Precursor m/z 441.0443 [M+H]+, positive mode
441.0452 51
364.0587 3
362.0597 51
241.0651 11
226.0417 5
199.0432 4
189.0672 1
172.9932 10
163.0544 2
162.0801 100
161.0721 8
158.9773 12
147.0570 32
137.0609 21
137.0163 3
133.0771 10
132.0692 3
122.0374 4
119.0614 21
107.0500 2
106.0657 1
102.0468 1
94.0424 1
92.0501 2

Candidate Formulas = C19H18Cl2N2O4S (+1.3 ppm), C27H9N2O3P (+4.4 ppm), C11H15F3N2O11S (+4.9 ppm); 381 CHNOPSFCl formulas within 10 ppm
Formula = C19H18Cl2N2O4S
Fragments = 199.0432 C9H11O3S+
Rdbe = 11
Groups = sulfone; methoxy; benzene ring; aryl chloride
Smiles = COc1cc(Cc2noc(CCc3ccc(Cl)c(Cl)c3)n2)ccc1S(C)(=O)=O
Name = 5-[2-(3,4-dichlorophenyl)ethyl]-3-[(4-methanesulfonyl-3-methoxyphenyl)methyl]-1,2,4-oxadiazole
Instrument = Bruker timsTOF Pro 2
Collision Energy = stepped 20/40/60 eV
Ccs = 189.8
